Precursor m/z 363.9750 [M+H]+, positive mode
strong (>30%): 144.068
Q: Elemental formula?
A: C14H10BrN3O2S
Q: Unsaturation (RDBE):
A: 11
Q: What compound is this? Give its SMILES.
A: O=S(=O)(Nc1cccc2cccnc12)c1cncc(Br)c1
Q: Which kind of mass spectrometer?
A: Orbitrap ID-X
Q: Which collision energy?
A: NCE 30%
